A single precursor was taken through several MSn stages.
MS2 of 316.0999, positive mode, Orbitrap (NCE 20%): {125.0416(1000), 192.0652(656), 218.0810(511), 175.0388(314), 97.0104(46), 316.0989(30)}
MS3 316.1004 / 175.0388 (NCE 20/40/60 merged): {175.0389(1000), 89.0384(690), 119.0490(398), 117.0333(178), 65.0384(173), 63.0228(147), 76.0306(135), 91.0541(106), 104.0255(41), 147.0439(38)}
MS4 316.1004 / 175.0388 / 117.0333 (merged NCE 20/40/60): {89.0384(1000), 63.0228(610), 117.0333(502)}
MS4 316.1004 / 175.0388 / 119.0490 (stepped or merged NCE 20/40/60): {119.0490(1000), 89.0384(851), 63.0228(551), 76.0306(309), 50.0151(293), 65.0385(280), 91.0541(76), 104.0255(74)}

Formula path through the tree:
C17H18NO3S+, minus C7H11NS gives C10H7O3+, minus C2H2O2 gives C8H5O+
C17H18NO3S+, minus C7H11NS gives C10H7O3+, minus C2O2 gives C8H7O+
1. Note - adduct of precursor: [M+H]+
2. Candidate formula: C17H17NO3S
3. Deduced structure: COc1cccc2cc(C(=O)NC(C)Cc3cccs3)oc12
